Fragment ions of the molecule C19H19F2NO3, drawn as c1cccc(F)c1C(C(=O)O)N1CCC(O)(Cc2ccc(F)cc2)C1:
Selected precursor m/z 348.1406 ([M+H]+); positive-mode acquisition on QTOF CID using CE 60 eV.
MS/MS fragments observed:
77.0393	35
83.0297	5
95.0296	7	C6H4F+
97.0455	96
105.0339	8	C7H5O+
109.0454	100	C7H6F+
125.0403	33
176.0872	23	C11H11FN+
Collision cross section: 178.6
